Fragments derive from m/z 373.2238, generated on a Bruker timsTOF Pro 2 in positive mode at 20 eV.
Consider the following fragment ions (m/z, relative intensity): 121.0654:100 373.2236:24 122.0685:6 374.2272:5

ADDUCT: [M+H]+
FORMULA: C20H28N4O3
RDBE: 9
SMILES: COc1ccc(Cn2ccc(NC(=O)N3CC(C)(C)OC(C)(C)C3)n2)cc1
